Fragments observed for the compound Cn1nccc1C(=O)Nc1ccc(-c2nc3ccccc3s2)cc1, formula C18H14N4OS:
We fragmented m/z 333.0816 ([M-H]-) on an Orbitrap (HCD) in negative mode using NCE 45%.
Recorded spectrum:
41.998:18 <CNO->
52.019:3 <C3H2N->
54.035:87
81.046:100 <C4H5N2->
225.049:23 <C13H9N2S->
251.028:25 <C14H7N2OS->
333.082:22 <C18H13N4OS->
